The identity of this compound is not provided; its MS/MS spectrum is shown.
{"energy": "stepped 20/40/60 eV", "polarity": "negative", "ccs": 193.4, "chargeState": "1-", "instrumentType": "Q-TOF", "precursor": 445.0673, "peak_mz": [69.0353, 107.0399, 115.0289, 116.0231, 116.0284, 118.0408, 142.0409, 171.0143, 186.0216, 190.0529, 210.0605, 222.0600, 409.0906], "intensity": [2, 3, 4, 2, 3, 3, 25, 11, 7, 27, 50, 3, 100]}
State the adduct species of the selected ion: [M+Cl]-. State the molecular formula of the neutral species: C16H16F2N6O3S. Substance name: N-[3-(difluoromethyl)-[1,2,4]triazolo[4,3-b]pyridazin-6-yl]-1-(4-methoxybenzenesulfonyl)azetidin-3-amine. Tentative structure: COc1ccc(S(=O)(=O)N2CC(Nc3ccc4nnc(C(F)F)n4n3)C2)cc1.
